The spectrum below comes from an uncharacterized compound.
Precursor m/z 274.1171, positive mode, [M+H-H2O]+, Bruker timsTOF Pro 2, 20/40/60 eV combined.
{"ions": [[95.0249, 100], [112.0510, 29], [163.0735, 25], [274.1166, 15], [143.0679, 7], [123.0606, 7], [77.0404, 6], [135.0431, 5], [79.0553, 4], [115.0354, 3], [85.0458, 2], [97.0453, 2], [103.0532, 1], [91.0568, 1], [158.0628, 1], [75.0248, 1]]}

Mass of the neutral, [M+H-H2O]+ basis: 274.1171 + 17.0033 = 291.1204 Da
Of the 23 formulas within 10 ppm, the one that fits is C12H16F3N3O2 (+3.2 ppm, RDBE 5).
How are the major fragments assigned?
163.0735 C8H10F3+, loss of C4H5N3O
135.0431 C6H6F3+, loss of C6H9N3O
115.0354 C6H5F2+, loss of C6H10FN3O
112.0510 C4H6N3O+, loss of C8H9F3
95.0249 C4H3N2O+, loss of C8H12F3N
Pieces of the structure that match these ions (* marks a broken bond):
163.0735 *CC1(*)CCCC(C(F)(F)F)C1
135.0431 *CCCC(C*)C(F)(F)F
112.0510 *NC(=O)c1cc[nH]n1
95.0249 *C(=O)c1cc[nH]n1
This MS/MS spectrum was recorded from O=C(NCC1(O)CCCC(C(F)(F)F)C1)c1cc[nH]n1, which has the formula C12H16F3N3O2.
